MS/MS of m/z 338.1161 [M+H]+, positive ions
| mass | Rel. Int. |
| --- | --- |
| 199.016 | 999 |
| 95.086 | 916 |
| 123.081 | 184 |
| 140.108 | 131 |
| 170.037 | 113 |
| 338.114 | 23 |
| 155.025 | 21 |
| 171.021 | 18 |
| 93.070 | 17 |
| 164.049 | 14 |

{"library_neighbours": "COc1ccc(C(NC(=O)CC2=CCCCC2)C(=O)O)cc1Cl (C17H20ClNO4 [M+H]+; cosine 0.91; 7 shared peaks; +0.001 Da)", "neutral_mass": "337.1081", "candidate_formulas": "C8H22ClFN5O4P (+1.9 ppm), C17H20ClNO4 (+2.2 ppm), C9H17FN7O4P (+7.3 ppm), C13H16FN7OS (-9.7 ppm); 67 CHNOPSFCl formulas within 10 ppm", "formula": "C17H20ClNO4", "smiles": "COc1ccc(C(NC(=O)C2CCC=CCC2)C(=O)O)cc1Cl", "name": "2-(3-chloro-4-methoxyphenyl)-2-[(cyclohept-4-en-1-yl)formamido]acetic acid", "instrument": "Bruker timsTOF Pro 2", "collision_energy": "20 eV", "ccs": "182.1"}
